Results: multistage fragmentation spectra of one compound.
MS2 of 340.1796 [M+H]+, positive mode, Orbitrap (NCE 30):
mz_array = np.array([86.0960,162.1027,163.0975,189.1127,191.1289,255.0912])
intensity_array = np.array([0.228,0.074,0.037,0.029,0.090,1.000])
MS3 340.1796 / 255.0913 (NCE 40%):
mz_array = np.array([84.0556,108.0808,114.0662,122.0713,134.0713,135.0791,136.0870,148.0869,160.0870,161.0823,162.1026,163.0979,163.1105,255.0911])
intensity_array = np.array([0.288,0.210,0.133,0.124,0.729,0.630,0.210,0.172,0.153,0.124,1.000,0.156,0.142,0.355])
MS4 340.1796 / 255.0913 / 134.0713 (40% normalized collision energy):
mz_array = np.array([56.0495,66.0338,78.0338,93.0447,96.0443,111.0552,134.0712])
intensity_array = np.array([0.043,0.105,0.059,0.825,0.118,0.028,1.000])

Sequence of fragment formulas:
C15H26N5O2S+, minus C5H11N gives C10H15N4O2S+, minus C3H7NO2S gives C7H8N3+
FORMULA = C15H25N5O2S
SMILES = Cc1nc(C2CN(S(=O)(=O)N3CCCCC3)CC2C2CC2)n[nH]1
